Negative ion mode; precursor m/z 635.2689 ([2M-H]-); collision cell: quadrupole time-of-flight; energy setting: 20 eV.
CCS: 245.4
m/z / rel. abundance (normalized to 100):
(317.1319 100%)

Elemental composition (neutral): C17H19FN2O3.
